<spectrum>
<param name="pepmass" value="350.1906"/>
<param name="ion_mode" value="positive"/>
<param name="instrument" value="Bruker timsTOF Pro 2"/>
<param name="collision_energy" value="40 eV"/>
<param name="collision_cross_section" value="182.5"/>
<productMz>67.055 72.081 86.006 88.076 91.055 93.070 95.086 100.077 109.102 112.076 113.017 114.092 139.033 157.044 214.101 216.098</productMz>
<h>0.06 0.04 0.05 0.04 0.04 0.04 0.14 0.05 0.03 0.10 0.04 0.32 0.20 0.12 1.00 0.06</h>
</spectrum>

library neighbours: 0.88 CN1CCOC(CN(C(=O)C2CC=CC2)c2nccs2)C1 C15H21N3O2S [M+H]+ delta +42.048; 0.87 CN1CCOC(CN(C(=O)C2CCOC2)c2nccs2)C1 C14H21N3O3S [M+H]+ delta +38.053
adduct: [M+H]+
candidate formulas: C13H22F3N7O (-1.3 ppm), C18H27N3O2S (+2.7 ppm), C17H29ClFNO3 (+3.8 ppm), C15H31N3O2S2 (-7.0 ppm); 38 CHNOPSFCl formulas within 10 ppm
formula: C18H27N3O2S
fragments: 214.101 C9H16N3OS+, 139.033 C6H7N2S+, 114.092 C6H12NO+
diagnostic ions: 100.077 = methylene-morpholinium
smiles: CN1CCOC(CN(C(=O)CC(C2CC2)C2CC2)c2nccs2)C1
